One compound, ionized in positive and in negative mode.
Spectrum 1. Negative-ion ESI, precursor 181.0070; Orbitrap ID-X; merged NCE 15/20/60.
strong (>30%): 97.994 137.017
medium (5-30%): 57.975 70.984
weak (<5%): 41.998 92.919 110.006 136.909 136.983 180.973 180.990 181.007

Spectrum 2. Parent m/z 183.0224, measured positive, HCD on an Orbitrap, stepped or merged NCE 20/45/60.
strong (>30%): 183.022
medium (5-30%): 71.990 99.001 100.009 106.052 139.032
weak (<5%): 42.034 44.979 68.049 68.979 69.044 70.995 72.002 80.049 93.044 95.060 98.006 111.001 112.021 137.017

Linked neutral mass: 182.0143 from 181.0070 as [M-H]-, 182.0151 from 183.0224 as [M+H]+
Formula: C7H6N2O2S
Fragments: from the [M+H]+ precursor, 139.032 C6H7N2S+
Smiles: Cc1c(C(=O)O)sc2nccn12
